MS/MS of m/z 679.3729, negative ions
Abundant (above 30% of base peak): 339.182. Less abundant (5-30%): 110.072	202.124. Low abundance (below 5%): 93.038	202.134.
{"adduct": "[2M-H]-", "neutral_mass": "340.1899", "formula": "C19H24N4O2", "name": "1-{3,4-dihydrospiro[1-benzopyran-2,1'-cyclopentan]-4-yl}-3-(1,3-dimethyl-1H-pyrazol-5-yl)urea", "smiles": "C1(NC(=O)Nc2cc(C)nn2C)CC2(CCCC2)Oc2ccccc21", "instrument": "Bruker timsTOF Pro 2", "collision_energy": "40 eV", "ccs": "262.4"}
